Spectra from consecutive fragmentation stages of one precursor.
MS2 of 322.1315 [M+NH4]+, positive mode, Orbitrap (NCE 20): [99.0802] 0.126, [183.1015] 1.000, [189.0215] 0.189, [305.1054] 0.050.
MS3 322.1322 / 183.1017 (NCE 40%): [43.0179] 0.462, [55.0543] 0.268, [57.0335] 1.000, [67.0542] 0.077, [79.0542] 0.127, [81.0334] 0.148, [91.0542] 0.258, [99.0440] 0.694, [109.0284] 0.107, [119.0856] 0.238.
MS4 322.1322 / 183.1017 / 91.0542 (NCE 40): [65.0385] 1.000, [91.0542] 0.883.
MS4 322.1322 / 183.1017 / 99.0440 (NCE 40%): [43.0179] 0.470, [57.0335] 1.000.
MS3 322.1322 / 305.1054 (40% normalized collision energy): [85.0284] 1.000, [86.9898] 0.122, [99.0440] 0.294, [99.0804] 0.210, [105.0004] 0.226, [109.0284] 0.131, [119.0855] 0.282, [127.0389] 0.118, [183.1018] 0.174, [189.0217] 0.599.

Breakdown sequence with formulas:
C13H24NO6S+, minus C3H9NO3S gives C10H15O3+
C13H24NO6S+, minus H3N gives C13H21O6S+
Provide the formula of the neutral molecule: C13H20O6S. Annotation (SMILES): C(SC1CCC(=O)OC(C)CCC(=O)C1)C(O)C(=O)O.
